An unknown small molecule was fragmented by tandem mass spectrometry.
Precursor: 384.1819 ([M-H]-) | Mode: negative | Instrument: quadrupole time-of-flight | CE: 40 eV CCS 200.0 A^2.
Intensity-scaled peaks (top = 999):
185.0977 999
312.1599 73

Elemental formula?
C22H27NO5
Give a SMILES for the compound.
CC(C)c1cccc(-c2ccc(C(=O)N(CCC(=O)O)C3CCOCC3)o2)c1
